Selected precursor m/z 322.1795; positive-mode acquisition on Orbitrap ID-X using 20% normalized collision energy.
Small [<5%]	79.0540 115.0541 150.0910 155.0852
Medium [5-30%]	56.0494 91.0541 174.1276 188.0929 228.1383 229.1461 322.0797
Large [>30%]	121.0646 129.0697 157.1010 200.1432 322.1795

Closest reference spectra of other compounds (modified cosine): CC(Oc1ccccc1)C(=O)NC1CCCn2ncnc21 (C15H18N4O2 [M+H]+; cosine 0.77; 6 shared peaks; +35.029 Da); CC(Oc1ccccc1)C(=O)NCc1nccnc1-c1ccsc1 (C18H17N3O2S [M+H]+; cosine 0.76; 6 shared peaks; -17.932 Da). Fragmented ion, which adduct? [M+H]+. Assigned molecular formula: C21H23NO2. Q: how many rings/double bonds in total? 11. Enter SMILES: CC(Oc1ccccc1)C(=O)N1CC2(CC(c3ccccc3)C2)C1.
